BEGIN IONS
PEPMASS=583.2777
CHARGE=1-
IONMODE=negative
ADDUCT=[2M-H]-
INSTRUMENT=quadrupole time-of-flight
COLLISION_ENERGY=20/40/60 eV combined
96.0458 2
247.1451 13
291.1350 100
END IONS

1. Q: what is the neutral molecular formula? C15H20N2O4
2. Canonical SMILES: Cc1noc(C)c1C(=O)N1CCC(C(=O)O)C2CCCC21
